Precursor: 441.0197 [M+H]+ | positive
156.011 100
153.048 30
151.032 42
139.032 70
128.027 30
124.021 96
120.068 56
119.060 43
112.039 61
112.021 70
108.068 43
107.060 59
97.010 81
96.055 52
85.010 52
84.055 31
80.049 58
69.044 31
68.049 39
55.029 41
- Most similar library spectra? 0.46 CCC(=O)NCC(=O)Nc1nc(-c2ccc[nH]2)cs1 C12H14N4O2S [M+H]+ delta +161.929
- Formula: C13H12N8O4S3
- Exercise: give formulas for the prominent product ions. 156.011 C6H6NO2S+; 112.021 C5H6NS+; 85.010 C4H5S+; 69.044 C3H5N2+; 55.029 C2H3N2+
- Which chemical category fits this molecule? Beta lactams
- Proposed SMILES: O=C(Cn1cnnn1)NC1C(=O)N2C(C(=O)O)=C(CSc3nncs3)CSC12
- Exam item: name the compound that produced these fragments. Ceftezole
- Which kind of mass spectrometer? Orbitrap ID-X
- Collision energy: 60% (normalized)
